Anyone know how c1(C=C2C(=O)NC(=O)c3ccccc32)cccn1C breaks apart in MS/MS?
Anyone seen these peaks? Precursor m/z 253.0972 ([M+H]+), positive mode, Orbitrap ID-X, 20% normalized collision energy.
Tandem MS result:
(253.097,100)  (236.071,4)  (235.087,19)
(225.103,5)  (210.092,14)  (207.092,7)
(182.097,4)  (108.044,3)  (80.049,3)
(72.081,2)
